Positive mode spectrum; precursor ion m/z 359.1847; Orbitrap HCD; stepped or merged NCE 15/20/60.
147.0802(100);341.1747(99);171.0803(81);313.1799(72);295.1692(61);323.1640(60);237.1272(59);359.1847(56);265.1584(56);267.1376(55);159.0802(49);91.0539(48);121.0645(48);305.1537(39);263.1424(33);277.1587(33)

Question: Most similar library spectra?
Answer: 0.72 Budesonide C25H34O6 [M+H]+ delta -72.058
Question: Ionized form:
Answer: [M+H]+
Question: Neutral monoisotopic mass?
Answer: 358.1780
Question: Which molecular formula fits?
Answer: C21H26O5
Question: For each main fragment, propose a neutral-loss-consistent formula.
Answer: 341.1747 C21H25O4+, 323.1640 C21H23O3+, 313.1799 C20H25O3+, 295.1692 C20H23O2+, 265.1584 C19H21O+, 237.1272 C17H17O+, 171.0803 C12H11O+, 147.0802 C10H11O+
Question: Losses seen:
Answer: H2O (water) to 341.1747; H4O2 (two waters) to 323.1640
Question: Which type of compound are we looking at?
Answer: Steroids and steroid derivatives / Hydroxysteroids
Question: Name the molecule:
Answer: prednisone
Question: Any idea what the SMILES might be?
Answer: CC12C=CC(=O)C=C1CCC1C2C(=O)CC2(C)C1CCC2(O)C(=O)CO
